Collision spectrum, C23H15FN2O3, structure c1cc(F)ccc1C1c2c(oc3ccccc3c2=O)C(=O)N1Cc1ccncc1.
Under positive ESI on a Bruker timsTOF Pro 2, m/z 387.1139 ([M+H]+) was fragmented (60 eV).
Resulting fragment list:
# major, > 30 %
80.050 [C5H6N+]; 93.058 [C6H7N+]; 107.061 [C6H7N2+]; 135.056 [C7H7N2O+]
# moderate, 5–30 %
92.050 [C6H6N+]; 109.046 [C7H6F+]; 121.029; 133.046; 209.077 [C15H10F+]; 213.084 [C13H10FN2+]; 239.098; 263.081 [C16H11N2O2+]; 265.069 [C17H10FO2+]; 266.067; 290.062 [C18H9FNO2+]; 291.076 [C17H11N2O3+]
Ion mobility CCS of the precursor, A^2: 194.8
